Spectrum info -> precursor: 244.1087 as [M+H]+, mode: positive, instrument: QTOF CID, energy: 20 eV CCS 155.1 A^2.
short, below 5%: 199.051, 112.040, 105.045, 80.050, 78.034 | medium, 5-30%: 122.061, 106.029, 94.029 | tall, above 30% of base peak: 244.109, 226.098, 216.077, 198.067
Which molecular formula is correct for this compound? C13H13N3O2
Give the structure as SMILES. CCOc1cccc(NC(=O)c2cccnc2)n1
